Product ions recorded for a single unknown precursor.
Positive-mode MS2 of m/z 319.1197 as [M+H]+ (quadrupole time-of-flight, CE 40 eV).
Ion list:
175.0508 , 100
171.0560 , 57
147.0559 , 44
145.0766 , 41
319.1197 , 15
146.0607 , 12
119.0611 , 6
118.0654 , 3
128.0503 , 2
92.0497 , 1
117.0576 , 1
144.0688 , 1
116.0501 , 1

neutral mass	318.1117
formula	C18H14N4O2
groups	amide; benzene ring; pyridine; imidazole
smiles	Cn1c(=O)[nH]c2ccc(C(=O)Nc3cnc4ccccc4c3)cc21
name	3-methyl-2-oxo-N-(quinolin-3-yl)-2,3-dihydro-1H-1,3-benzodiazole-5-carboxamide
